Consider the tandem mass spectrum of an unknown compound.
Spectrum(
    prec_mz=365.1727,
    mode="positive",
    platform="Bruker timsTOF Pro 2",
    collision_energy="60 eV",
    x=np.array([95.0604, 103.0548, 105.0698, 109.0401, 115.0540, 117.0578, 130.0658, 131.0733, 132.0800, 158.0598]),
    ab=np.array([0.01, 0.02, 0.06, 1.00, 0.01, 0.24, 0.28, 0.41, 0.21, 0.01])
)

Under [M+H]+, neutral M equals 365.1727 - 1.0073 = 364.1654 Da.
Formula: C19H20N6O2, +1.8 ppm, RDBE 13 (one of 75 candidates at 10 ppm).
With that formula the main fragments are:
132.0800 C9H10N+, loss of C10H11N5O2
131.0733 C9H9N+, loss of C10H12N5O2
130.0658 C9H8N+, loss of C10H13N5O2
117.0578 C8H7N+, loss of C11H14N5O2
109.0401 C5H5N2O+, loss of C14H16N4O
Structure: Cc1cc(C(=O)NCc2ccc3c(c2)CN(C(=O)c2cc(C)n[nH]2)C3)[nH]n1 (C19H20N6O2).
